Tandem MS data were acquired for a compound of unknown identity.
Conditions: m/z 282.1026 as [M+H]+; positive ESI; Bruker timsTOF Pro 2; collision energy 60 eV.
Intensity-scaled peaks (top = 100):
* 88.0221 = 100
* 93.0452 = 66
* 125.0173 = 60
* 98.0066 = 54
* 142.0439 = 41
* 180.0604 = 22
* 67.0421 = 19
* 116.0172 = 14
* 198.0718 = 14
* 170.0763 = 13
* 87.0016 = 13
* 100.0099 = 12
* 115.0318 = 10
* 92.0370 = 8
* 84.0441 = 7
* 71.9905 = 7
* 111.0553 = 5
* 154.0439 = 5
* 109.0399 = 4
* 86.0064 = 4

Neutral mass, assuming [M+H]+: 282.1026 - 1.0073 = 281.0953 Da.
10 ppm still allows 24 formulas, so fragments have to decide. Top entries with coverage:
C8H16FN5O3S -1.7 ppm, 95%
C11H15N5O2S +2.4 ppm, 100%
C9H20N3O3PS -3.5 ppm, 95%
The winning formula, C11H15N5O2S, shows a +2.4 ppm deviation and RDBE 7.
Explaining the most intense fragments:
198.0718 C8H12N3OS+, loss of C3H4N2O
180.0604 C8H10N3S+, loss of C3H6N2O2
170.0763 C7H12N3S+, loss of C4H4N2O2
142.0439 C5H8N3S+, loss of C6H8N2O2
125.0173 C5H5N2S+, loss of C6H11N3O2
98.0066 C4H4NS+, loss of C7H12N4O2
93.0452 C5H5N2+, loss of C6H11N3O2S
87.0016 C2H3N2S+, loss of C9H13N3O2
67.0421 C4H5N+, loss of C7H11N4O2S
Hence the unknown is CCc1nsc(N2CC(O)CC2c2nc(C)no2)n1, corresponding to C11H15N5O2S.
